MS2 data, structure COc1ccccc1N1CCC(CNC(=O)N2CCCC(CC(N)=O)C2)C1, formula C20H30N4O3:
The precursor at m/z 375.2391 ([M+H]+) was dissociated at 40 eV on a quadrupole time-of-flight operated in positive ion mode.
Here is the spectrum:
126.092 79 C7H12NO+
136.077 39 C8H10NO+
143.119 36 C7H15N2O+
188.108 86 C12H14NO+
190.124 39 C12H16NO+
233.129 999 C13H17N2O2+
